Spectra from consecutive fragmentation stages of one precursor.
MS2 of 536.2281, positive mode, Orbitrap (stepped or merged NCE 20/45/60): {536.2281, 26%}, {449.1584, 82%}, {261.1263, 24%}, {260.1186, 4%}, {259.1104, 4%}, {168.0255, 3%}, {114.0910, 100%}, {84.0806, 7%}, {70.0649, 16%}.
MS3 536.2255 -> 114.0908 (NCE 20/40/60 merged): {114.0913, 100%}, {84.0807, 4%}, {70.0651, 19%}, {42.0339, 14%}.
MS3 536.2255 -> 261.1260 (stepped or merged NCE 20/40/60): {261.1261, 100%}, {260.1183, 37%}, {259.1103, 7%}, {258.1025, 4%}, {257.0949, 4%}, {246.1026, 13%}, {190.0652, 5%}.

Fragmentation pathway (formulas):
C29H29F3N5O2+ -(C23H17F3N4O)-> C6H12NO+
C29H29F3N5O2+ -(C12H14F3N2O2)-> C17H15N3+
- In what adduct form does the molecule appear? [M+H]+
- What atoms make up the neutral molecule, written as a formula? C29H28F3N5O2
- In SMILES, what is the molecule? Cc1ccc(C(=O)Nc2cccc(C(F)(F)F)c2)cc1-c1ccc2nc(NCCN3CCOCC3)ncc2c1
- Proper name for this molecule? AMG-47a
